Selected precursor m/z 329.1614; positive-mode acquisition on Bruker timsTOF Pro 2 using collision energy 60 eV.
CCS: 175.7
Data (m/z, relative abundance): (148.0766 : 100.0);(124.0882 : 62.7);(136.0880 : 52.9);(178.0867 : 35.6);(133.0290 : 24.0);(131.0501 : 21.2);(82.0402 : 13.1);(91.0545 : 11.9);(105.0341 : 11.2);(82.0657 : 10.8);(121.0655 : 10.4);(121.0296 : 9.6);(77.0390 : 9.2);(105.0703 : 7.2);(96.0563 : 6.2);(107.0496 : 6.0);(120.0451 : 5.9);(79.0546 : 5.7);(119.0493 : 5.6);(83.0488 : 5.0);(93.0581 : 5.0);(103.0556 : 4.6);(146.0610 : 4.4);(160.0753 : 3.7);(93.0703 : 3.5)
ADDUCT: [M+H]+
FORMULA: C17H20N4O3
SMILES: O=C(O)C1c2ccccc2OCCN1Cc1nnc2n1CCCC2
